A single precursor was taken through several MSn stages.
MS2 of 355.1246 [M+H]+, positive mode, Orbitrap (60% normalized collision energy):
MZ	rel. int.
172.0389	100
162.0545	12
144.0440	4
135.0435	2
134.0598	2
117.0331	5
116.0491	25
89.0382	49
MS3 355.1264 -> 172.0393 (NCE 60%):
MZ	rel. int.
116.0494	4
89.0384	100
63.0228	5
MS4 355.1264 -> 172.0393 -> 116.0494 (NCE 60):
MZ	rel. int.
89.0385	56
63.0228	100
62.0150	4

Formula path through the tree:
C17H18F3N2O3+ -(C7H12F3NO)-> C10H6NO2+ -(C2O2)-> C8H6N+
Formula: C17H17F3N2O3
Smiles: O=C(c1ccc(-c2cnco2)cc1)N1CCCC(O)(C(F)(F)F)CC1
